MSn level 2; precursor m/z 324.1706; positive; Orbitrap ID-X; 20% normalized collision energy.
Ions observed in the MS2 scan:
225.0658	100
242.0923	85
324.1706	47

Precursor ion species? [M+H]+. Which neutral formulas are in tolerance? C19H21N3O2 (-0.2 ppm), C11H25N5O4S (+1.9 ppm), C14H22ClN7 (+2.5 ppm), C14H21F4N3O (+3.9 ppm); 14 CHNOPSFCl formulas within 5 ppm. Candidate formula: C19H21N3O2. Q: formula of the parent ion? C19H22N3O2+. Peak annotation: 242.0923 C13H12N3O2+; 225.0658 C13H9N2O2+. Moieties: amide; benzene ring; pyridine. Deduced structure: O=C(Nc1cccc(C(=O)NC2CCCCC2)c1)c1cccnc1.
